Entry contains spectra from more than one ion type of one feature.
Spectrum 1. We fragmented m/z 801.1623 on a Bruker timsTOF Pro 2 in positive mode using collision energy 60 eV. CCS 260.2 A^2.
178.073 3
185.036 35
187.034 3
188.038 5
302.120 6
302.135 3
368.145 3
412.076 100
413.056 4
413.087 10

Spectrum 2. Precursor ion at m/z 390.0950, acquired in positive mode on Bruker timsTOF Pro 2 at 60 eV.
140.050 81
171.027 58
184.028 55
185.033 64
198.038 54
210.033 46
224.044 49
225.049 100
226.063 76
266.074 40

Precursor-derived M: 389.0865 from 801.1623 as [2M+Na]+, 389.0877 from 390.0950 as [M+H]+.
1. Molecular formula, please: C18H19N3O3S2
2. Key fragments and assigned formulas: from the [M+H]+ precursor, 266.074 C15H12N3S+; 225.049 C13H9N2S+
3. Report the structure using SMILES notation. COCc1nc(N2CCS(=O)(=O)CC2)c2c(-c3ccccc3)csc2n1
4. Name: 4-[2-(methoxymethyl)-5-phenylthieno[2,3-d]pyrimidin-4-yl]-1lambda6-thiomorpholine-1,1-dione
